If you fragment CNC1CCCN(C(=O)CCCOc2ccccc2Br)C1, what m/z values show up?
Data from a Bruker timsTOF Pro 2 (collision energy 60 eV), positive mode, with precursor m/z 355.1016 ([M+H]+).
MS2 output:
(84.0814, 100) (98.0968, 7) (82.0654, 6) (184.9605, 4) (125.0837, 4) (98.0605, 3) (91.0550, 3) (124.1128, 3)
